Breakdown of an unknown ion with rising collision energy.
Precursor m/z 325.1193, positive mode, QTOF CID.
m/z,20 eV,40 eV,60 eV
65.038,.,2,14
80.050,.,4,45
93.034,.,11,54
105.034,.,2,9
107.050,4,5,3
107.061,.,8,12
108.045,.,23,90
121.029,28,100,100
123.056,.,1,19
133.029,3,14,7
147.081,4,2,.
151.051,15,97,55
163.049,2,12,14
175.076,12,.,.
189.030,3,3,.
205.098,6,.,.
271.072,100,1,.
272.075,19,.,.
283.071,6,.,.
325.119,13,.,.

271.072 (C14H11N2O4+) rules the low-energy spectrum, and 121.029 (C7H5O2+) rules the high-energy one.
{"adduct": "[M+H]+", "formula": "C18H16N2O4", "smiles": "O=C(Nc1ccc2oc(=O)[nH]c2c1)c1ccccc1OC1CCC1"}
